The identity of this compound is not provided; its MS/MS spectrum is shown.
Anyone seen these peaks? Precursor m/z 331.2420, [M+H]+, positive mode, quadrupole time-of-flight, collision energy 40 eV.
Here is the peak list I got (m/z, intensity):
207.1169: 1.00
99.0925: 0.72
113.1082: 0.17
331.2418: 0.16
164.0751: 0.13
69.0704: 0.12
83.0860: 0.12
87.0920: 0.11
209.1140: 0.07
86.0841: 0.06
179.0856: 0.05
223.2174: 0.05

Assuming [M+H]+, subtracting the adduct gives 331.2420 - 1.0073 = 330.2347 Da for the neutral.
Mass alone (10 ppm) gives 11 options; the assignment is C17H34N2O2S, error +1.9 ppm, RDBE 2.
The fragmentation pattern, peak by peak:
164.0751 C6H14NO2S+, loss of C11H21N
113.1082 C6H13N2+, loss of C11H22O2S
99.0925 C5H11N2+, loss of C12H24O2S
83.0860 C6H11+, loss of C11H24N2O2S
69.0704 C5H9+, loss of C12H26N2O2S
Each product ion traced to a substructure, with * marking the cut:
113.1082 *CCN1CCN(*)CC1
99.0925 *CN1CCN(*)CC1
Correct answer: CCS(=O)(=O)CCN1CCN(C2CCC(C(C)C)CC2)CC1 with formula C17H34N2O2S
